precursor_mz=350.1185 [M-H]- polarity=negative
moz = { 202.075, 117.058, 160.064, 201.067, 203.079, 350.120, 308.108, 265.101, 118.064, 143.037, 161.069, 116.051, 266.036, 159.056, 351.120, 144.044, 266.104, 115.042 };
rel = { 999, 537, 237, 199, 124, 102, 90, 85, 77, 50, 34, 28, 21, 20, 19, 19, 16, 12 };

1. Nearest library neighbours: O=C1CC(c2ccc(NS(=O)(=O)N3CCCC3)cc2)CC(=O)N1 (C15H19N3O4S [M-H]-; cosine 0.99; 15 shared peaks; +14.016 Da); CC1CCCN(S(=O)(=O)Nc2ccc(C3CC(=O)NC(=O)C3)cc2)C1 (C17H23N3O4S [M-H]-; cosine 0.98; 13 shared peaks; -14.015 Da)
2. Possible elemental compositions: C16H21N3O4S (+1.4 ppm), C14H18FN7OS (-5.6 ppm), C12H21N3O9 (-5.7 ppm), C13H23Cl2N5O2 (+8.2 ppm), C11H19F2N7O2S (-8.9 ppm); 74 CHNOPSFCl formulas within 10 ppm
3. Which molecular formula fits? C16H21N3O4S
4. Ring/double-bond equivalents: 8
5. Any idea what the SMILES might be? c1cc(C2CC(=O)NC(=O)C2)ccc1NS(=O)(=O)N1CCC(C)C1
6. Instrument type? Bruker timsTOF Pro 2
7. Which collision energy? 40 eV
8. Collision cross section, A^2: 187.3
